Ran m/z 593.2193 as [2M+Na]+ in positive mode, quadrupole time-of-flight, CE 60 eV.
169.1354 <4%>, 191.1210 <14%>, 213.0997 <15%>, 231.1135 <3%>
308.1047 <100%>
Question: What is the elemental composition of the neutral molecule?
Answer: C12H19N3O3S
Question: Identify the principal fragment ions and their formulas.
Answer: 213.0997 C11H14N2NaO+
Question: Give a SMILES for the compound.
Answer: S(=O)(=O)(NC)C1CCN(Cc2cc(OC)ccn2)C1
